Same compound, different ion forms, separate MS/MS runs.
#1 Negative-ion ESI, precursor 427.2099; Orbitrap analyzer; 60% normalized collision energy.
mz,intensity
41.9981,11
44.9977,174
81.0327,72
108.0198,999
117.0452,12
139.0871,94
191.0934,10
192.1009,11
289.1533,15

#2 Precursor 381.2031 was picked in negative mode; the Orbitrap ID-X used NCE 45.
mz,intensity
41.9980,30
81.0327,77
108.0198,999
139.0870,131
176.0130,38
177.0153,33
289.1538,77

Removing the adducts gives 382.2117 from 427.2099 as [M+HCOO]-, 382.2104 from 381.2031 as [M-H]-.
1. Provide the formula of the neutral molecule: C20H26N6O2
2. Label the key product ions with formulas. from the [M-H]- precursor, 289.1538 C14H19N5O2-; 139.0870 C7H11N2O-; 108.0198 C4H2N3O-; 81.0327 C3H3N3-
3. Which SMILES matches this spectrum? O=C(Nc1cnn(Cc2ccncc2)c1)C1CCCN(C(=O)N2CCCC2)C1
